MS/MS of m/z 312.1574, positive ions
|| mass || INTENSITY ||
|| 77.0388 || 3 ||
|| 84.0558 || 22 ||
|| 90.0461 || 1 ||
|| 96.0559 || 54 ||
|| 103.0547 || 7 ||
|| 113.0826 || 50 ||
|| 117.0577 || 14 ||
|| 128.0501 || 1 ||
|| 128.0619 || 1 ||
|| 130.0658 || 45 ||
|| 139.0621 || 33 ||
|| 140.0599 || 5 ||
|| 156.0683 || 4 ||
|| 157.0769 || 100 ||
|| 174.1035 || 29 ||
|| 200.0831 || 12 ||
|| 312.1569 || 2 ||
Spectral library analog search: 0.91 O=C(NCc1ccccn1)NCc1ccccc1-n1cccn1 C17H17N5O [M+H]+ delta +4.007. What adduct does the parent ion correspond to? [M+H]+. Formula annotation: C15H17N7O. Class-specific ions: 77.0388 = phenyl. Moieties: urea, benzene ring, pyrazole. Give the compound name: 3-[(1-methyl-1H-1,2,4-triazol-5-yl)methyl]-1-{[2-(1H-pyrazol-1-yl)phenyl]methyl}urea. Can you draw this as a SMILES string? Cn1ncnc1CNC(=O)NCc1ccccc1-n1cccn1. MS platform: Bruker timsTOF Pro 2. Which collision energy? stepped 20/40/60 eV. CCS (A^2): 167.5.
